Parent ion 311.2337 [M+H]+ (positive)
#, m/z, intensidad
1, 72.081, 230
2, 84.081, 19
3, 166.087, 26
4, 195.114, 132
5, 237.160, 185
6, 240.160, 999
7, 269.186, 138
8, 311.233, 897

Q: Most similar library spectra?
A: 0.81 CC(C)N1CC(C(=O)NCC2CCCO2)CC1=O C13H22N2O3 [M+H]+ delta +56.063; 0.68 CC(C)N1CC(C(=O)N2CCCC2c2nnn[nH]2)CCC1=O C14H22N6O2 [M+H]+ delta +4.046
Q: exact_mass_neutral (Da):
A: 310.2256
Q: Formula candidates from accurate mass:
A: C17H30N2O3 (+2.5 ppm), C12H31ClN6O (+5.3 ppm), C12H28F2N6O (-9.2 ppm); 11 CHNOPSFCl formulas within 10 ppm
Q: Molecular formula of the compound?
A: C17H30N2O3
Q: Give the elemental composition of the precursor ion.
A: C17H31N2O3+
Q: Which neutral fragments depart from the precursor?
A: C3H6 (propene) to 269.186
Q: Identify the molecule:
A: 4-[4-(2-methylpropoxy)piperidine-1-carbonyl]-1-(propan-2-yl)pyrrolidin-2-one
Q: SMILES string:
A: CC(C)COC1CCN(C(=O)C2CC(=O)N(C(C)C)C2)CC1
Q: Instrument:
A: Bruker timsTOF Pro 2
Q: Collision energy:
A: 20 eV
Q: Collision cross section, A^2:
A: 184.4
